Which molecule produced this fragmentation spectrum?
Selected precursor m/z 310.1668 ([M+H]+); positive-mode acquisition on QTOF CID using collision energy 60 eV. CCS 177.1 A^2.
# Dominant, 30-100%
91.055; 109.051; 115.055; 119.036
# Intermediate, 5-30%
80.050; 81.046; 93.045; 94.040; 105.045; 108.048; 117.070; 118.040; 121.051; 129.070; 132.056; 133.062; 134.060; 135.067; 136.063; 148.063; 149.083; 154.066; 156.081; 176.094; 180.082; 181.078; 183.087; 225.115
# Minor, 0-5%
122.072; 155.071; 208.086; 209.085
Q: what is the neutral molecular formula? C17H19N5O
Enter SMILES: c1n[nH]c2ncnc(N3CC(c4ccccc4C)OCC3C)c12
